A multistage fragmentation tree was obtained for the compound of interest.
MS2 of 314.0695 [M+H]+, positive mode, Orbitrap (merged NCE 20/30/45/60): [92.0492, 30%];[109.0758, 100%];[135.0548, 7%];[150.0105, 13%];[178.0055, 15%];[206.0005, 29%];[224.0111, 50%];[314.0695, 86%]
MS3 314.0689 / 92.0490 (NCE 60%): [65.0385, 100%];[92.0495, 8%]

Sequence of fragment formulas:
C16H13ClN3O2+, minus C10H7ClN2O2 gives C6H6N+
What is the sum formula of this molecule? C16H12ClN3O2. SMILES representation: O=C(NCc1cccnc1)c1c[nH]c2ccc(Cl)cc2c1=O.
